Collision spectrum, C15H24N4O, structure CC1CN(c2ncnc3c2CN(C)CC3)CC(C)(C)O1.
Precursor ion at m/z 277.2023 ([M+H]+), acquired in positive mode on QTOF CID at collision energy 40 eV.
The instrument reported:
134.072 21
136.087 19
148.087 40
162.103 81
163.111 40
176.119 38
177.126 37
234.161 100
